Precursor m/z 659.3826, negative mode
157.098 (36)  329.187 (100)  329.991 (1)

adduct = [2M-H]-
formula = C19H26N2O3
smiles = CC1(NCC(=O)O)CCN(C(=O)Cc2ccc3c(c2)CCCC3)C1
instrument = Bruker timsTOF Pro 2
collision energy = 40 eV
ccs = 253.5
